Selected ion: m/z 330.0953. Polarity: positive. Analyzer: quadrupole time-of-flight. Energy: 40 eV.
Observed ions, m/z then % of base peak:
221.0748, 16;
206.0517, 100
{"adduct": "[M+H]+", "formula": "C13H19N3O3S2", "name": "1-{6-tert-butyl-4-oxo-3H,4H-thieno[2,3-d]pyrimidin-2-yl}-N,N-dimethylmethanesulfonamide", "smiles": "CN(C)S(=O)(=O)Cc1nc2sc(C(C)(C)C)cc2c(=O)[nH]1"}
